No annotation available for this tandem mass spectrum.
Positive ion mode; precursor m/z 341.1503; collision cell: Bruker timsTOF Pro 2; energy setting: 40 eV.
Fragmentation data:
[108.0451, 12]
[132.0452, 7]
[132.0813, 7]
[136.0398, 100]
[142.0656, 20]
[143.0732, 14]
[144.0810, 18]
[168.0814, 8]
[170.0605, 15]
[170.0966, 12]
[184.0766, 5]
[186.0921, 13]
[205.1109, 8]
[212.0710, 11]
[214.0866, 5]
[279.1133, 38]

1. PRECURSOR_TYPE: [M+H]+
2. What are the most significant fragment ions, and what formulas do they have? 279.1133 C17H15N2O2+; 186.0921 C12H12NO+; 170.0605 C11H8NO+; 144.0810 C10H10N+; 143.0732 C10H9N+; 142.0656 C10H8N+; 136.0398 C7H6NO2+; 108.0451 C6H6NO+
3. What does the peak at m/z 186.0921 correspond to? C12H12NO+
4. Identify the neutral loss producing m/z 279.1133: C2H6O2
5. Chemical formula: C19H20N2O4
6. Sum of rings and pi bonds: 11
7. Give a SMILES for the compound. O=C(O)CCC1Cc2ccccc2N(C(=O)c2cc(C3CC3)no2)C1
